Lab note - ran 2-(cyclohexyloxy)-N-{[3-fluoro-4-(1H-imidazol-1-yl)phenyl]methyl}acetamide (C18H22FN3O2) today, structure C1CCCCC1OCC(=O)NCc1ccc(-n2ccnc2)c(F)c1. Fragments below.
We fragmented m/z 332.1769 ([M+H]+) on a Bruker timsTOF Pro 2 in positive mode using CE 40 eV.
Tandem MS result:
[332.177, 100] (C18H23FN3O2+)
[250.099, 52] (C12H13FN3O2+)
[220.088, 6] (C11H11FN3O+)
[204.094, 32] (C11H11FN3+)
[202.078, 31] (C11H9FN3+)
[192.094, 10] (C10H11FN3+)
[176.075, 36] (C10H9FN2+)
[175.067, 10] (C10H8FN2+)
Ion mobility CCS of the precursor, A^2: 195.9
